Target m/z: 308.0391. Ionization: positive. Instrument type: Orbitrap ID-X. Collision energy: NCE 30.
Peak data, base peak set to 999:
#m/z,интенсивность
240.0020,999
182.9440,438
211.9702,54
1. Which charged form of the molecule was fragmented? [M+H]+
2. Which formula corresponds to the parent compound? C13H14BrN3O
3. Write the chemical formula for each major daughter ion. 240.0020 C10H11BrNO+; 211.9702 C8H7BrNO+; 182.9440 C7H4BrO+
4. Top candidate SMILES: C(CCn1ccnc1)NC(=O)c1ccccc1Br
5. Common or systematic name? 2-bromo-N-[3-(1H-imidazol-1-yl)propyl]benzamide
